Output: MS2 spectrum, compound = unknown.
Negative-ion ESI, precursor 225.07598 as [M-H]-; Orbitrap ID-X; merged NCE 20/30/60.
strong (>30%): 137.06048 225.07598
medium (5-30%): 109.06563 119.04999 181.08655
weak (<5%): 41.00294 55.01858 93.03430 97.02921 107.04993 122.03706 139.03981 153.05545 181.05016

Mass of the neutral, [M-H]- basis: 225.07598 + 1.0073 = 226.0833 Da
Within 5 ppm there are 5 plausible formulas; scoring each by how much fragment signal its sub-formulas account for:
C6H15ClN4O3 -0.1 ppm, 7%
C12H15FOS +2.2 ppm, 19%
C9H16F2O2S -2.9 ppm, 27%
C11H14O5 -3.8 ppm, 100%
On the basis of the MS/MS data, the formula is C11H14O5 (-3.8 ppm; 5 rings and double bonds).
Observed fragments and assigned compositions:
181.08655 C10H13O3-, loss of CO2
181.05016 C9H9O4-, loss of C2H4O
137.06048 C8H9O2-, loss of C3H4O3
119.04999 C8H7O-, loss of C3H6O4
109.06563 C7H9O-, loss of C4H4O4
55.01858 C3H3O-, loss of C8H10O4
41.00294 C2HO-, loss of C9H12O4
Fragment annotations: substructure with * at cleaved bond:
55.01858 *COC(*)C
Compound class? Organoheterocyclic compounds > Pyrans > Pyranones and derivatives
Correct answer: Cc1c(O)c2c(oc1=O)C(C)(O)C(C)OC2 with formula C11H14O5
